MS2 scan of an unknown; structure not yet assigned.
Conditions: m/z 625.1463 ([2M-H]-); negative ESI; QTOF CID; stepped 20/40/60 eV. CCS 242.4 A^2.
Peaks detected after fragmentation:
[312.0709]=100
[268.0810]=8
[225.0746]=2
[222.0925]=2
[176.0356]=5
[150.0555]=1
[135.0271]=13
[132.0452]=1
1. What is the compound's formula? C17H15NO3S
2. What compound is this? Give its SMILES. OC(=O)c1cccc(CNC(=O)C2CSc3ccccc32)c1
